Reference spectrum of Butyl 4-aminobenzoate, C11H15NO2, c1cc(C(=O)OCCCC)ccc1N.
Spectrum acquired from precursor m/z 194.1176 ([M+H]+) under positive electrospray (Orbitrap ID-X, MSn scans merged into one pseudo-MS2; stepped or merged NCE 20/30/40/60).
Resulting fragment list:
41.0386 2
51.0228 18
53.0385 2
57.0696 6
65.0384 37
75.0228 3
77.0384 15
92.0494 19
93.0572 9
94.0649 54
95.0490 32
110.0600 4
120.0442 49
138.0547 100
194.1173 24
